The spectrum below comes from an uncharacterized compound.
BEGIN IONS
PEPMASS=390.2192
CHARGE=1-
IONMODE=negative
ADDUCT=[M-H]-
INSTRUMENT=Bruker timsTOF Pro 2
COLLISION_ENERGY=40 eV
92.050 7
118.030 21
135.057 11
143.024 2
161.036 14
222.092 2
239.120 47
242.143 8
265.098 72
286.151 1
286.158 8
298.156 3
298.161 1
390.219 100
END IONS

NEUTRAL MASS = 391.2260
PRECURSOR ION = C24H28N3O2-
FRAGMENTS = 265.098 C16H13N2O2-, 239.120 C15H15N2O-, 161.036 C8H5N2O2-, 135.057 C7H7N2O-, 118.030 C7H4NO-
FORMULA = C24H29N3O2
RDBE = 12
GROUPS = amide, urea, benzene ring
SMILES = O=C(NCCc1ccccc1)c1ccc(NC(=O)N2CCCC3(CC2)CC3)cc1
